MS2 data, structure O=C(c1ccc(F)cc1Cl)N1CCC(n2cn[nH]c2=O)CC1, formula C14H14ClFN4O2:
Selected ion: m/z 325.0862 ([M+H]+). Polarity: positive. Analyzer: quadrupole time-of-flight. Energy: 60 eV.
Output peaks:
- Intense (over 30%): 128.9912, 156.9860
- Moderate (5 to 30%): 108.9845, 156.9977
